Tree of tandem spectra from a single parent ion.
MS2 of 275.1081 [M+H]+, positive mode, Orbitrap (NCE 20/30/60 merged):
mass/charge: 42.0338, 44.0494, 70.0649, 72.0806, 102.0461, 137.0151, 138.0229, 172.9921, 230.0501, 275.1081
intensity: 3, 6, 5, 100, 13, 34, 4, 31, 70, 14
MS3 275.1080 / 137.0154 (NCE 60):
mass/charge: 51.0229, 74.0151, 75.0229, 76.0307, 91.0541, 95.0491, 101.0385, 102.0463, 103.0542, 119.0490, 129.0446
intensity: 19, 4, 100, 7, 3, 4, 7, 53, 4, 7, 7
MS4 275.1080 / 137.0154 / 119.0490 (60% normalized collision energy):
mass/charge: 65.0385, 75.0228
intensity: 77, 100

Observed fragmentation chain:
C13H21Cl2N2+, minus C5H15ClN2 gives C8H6Cl+
What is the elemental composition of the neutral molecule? C13H20Cl2N2. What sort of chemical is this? Phenethylamines. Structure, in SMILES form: CN(C)CCN(C)CCc1ccc(Cl)c(Cl)c1.
